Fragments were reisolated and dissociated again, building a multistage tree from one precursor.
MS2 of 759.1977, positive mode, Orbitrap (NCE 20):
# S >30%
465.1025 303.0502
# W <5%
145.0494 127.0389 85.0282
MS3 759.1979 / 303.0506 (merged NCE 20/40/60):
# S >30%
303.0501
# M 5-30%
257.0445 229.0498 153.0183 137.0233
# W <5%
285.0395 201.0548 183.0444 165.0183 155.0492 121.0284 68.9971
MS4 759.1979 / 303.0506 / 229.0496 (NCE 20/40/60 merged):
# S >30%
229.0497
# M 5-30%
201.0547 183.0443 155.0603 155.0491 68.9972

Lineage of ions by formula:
C32H39O21+, minus C17H28O14 gives C15H11O7+
adduct	[M+H]+
formula	C32H38O21
smiles	O=c1c(OC2OC(CO)C(O)C(OC3OC(CO)C(O)C(O)C3OC3OCC(O)C(O)C3O)C2O)c(-c2ccc(O)c(O)c2)oc2cc(O)cc(O)c12
